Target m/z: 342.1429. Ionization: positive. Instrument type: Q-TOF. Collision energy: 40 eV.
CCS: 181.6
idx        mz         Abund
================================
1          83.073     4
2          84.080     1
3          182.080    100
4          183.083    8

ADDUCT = [M+H]+
FORMULA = C16H18F3N3O2
FRAGMENTS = 182.080 C7H11F3NO+, 83.073 C5H9N+
SMILES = N#Cc1ccc(NC(=O)CCN2CCCC2C(O)C(F)(F)F)cc1
NAME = N-(4-cyanophenyl)-3-[2-(2,2,2-trifluoro-1-hydroxyethyl)pyrrolidin-1-yl]propanamide
